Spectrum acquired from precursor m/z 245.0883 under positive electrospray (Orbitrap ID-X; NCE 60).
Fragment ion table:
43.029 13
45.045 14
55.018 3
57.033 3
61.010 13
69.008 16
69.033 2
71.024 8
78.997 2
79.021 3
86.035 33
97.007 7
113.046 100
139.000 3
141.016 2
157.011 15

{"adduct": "[M+H]+", "formula": "C8H12N4O5", "groups": "alcohol; aniline nitrogen", "smiles": "Nc1ncn(C2OC(CO)C(O)C2O)c(=O)n1", "name": "5-azacytidine", "reported_from": "Streptomyces sparsogenes"}
